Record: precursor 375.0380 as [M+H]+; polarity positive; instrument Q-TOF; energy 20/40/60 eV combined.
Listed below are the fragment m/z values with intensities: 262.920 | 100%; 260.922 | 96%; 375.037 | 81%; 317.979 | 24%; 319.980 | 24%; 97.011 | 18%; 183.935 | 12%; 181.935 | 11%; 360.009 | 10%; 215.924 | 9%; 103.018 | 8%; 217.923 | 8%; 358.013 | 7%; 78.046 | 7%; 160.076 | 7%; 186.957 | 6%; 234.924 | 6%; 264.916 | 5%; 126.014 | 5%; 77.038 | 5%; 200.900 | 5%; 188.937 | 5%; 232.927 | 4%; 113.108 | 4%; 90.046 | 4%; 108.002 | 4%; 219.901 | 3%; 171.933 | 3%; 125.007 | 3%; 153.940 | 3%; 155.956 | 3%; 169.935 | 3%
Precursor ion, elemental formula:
C14H20BrN2O3S+
What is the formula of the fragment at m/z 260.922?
C8H6BrO3S+
What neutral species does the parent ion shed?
H3N (ammonia) to 358.013
Provide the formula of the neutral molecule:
C14H19BrN2O3S
Structure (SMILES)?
N1(C(=O)c2ccc(Br)c(S(C)(=O)=O)c2)CC(C)NC(C)C1
Annotated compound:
1-(4-bromo-3-methanesulfonylbenzoyl)-3,5-dimethylpiperazine
